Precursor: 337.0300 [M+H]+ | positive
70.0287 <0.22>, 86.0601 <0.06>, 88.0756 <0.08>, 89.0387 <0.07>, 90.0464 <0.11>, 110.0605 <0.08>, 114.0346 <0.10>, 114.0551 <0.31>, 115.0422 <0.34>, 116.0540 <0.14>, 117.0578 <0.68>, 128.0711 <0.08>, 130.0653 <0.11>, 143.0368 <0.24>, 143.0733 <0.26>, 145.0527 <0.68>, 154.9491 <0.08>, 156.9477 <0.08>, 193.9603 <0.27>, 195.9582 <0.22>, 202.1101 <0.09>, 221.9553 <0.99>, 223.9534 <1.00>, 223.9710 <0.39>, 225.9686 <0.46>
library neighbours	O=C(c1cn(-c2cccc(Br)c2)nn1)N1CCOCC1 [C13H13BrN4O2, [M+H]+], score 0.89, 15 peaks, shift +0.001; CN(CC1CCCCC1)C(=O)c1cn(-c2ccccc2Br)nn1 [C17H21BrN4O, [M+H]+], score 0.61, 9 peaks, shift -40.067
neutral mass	336.0222
formula	C13H13BrN4O2
fragments	154.9491 C6H4Br+; 145.0527 C7H5N4+; 114.0551 C5H8NO2+; 88.0756 C4H10NO+; 70.0287 C3H4NO+
smiles	O=C(c1cn(-c2ccccc2Br)nn1)N1CCOCC1
instrument	Bruker timsTOF Pro 2
collision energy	20/40/60 eV combined
ccs	165.7
